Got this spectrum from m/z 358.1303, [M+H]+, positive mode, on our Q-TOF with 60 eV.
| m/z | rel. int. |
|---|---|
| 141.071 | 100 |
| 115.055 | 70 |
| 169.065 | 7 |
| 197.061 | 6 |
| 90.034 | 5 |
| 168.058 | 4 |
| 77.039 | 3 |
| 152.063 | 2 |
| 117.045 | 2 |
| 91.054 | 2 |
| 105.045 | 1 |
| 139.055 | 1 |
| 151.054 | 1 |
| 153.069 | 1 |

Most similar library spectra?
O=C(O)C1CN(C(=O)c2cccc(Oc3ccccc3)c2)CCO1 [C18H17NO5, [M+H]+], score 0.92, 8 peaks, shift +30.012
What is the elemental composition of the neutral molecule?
C20H15N5O2
Double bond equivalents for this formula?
16
Output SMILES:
O=C(Nc1cccc(-c2nnn[nH]2)c1)c1cccc(Oc2ccccc2)c1
